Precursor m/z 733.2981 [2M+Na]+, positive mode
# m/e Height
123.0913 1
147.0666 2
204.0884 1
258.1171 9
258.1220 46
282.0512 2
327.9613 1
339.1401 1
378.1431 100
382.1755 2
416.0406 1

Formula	C19H21N3O4
Precursor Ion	C38H42N6NaO8+
Fragments	378.1431 C19H21N3NaO4+; 258.1220 C12H17N3NaO2+
Smiles	COc1ncccc1CNC(=O)C1CCCN1C(=O)c1ccccc1O
Instrument	Bruker timsTOF Pro 2
Collision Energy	20/40/60 eV combined
Ccs	252.9
